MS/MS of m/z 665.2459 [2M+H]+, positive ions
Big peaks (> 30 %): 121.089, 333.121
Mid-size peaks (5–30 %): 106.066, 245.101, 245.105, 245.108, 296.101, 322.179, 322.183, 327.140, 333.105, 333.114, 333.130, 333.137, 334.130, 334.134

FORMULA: C17H20N2O3S
PRECURSOR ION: C34H41N4O6S2+
SMILES: CC(=O)Nc1cc(S(=O)(=O)Nc2ccc(C)cc2C)ccc1C
INSTRUMENT: Bruker timsTOF Pro 2
COLLISION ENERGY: 20/40/60 eV combined
CCS: 245.6
